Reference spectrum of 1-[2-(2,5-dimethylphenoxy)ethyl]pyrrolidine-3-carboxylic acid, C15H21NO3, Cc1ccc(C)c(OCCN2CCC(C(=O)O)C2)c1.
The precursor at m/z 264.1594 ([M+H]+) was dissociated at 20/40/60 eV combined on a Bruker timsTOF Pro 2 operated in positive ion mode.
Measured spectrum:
68.0497 2 C4H6N+
69.0339 3 C4H5O+
70.0655 5 C4H8N+
77.0388 4 C6H5+
79.0545 3 C6H7+
87.0318 8 C3H5NO2+
94.0661 5 C6H8N+
96.0815 34 C6H10N+
105.0706 3 C8H9+
115.0637 4 C5H9NO2+
124.0762 7 C7H10NO+
142.0871 100 C7H12NO2+
149.0965 5 C10H13O+
218.1537 3 C14H20NO+
246.1493 8 C15H20NO2+
264.1599 93 C15H22NO3+
